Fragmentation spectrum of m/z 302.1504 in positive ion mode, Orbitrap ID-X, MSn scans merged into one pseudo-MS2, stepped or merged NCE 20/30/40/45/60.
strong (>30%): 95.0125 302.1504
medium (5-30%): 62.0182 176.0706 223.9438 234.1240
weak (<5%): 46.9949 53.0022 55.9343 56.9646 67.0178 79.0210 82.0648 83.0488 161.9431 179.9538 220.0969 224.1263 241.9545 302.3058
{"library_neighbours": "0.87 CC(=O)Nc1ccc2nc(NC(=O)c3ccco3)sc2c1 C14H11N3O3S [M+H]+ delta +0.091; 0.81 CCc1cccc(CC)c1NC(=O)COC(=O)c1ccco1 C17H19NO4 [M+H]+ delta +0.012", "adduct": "[M+H]+", "formula": "C16H19N3O3", "fragments": "234.1240 C12H16N3O2+; 176.0706 C10H10NO2+; 95.0125 C5H3O2+; 67.0178 C4H3O+", "smiles": "O=C(c1ccco1)N1CCC(Cc2nc(C3CC3)no2)CC1", "name": "4-[(3-cyclopropyl-1,2,4-oxadiazol-5-yl)methyl]-1-(furan-2-carbonyl)piperidine"}
